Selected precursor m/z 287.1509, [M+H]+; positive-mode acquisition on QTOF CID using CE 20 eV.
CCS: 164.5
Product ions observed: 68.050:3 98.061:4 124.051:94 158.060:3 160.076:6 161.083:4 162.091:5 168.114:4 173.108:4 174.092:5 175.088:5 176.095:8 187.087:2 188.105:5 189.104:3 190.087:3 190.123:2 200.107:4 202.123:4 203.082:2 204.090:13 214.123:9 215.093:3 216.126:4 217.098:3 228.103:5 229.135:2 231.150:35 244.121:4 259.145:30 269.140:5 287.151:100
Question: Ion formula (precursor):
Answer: C15H19N4O2+
Question: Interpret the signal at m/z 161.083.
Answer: C8H9N4+
Question: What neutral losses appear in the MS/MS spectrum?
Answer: H2O (water) to 269.140
Question: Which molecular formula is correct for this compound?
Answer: C15H18N4O2
Question: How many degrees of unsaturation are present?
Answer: 9
Question: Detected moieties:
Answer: amide, benzene ring
Question: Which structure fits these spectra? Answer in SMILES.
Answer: C(=O)(c1nnn(C)c1C)N1CC(C)(C)Oc2ccccc21
